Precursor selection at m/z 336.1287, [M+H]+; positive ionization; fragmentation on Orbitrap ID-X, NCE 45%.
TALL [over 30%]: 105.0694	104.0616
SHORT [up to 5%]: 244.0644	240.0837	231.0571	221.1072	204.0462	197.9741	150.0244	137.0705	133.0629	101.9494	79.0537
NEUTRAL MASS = 335.1205
FORMULA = C18H17N5S
SMILES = Cc1ccccc1CNc1ccc(-c2nn3c(C)nnc3s2)cc1
